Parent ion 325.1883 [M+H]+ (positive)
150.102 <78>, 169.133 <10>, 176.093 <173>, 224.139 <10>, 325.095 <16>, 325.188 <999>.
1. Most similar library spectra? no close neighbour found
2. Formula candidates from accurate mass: C16H20N8 (-0.2 ppm), C12H25FN4O5 (+0.4 ppm), C18H23F3N2 (-1.0 ppm), C15H24N4O4 (+3.9 ppm), C13H26F2N4OS (+4.6 ppm); 12 CHNOPSFCl formulas within 5 ppm
3. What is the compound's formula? C16H20N8
4. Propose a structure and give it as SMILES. c12ncnc(N3CCN(c4ncc(CC)cn4)CC3)c1ncn2C
5. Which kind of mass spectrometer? Orbitrap ID-X
6. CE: NCE 20
